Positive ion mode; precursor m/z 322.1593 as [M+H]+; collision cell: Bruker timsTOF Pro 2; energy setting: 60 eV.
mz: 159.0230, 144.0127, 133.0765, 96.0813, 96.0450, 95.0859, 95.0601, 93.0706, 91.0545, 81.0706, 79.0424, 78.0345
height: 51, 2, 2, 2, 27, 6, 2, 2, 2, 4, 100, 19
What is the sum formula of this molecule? C16H23N3O2S. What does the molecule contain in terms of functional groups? nitrile; sulfonamide; pyridine. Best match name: N-(4-tert-butyl-1-cyanocyclohexyl)pyridine-3-sulfonamide. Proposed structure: CC(C)(C)C1CCC(C#N)(NS(=O)(=O)c2cccnc2)CC1.
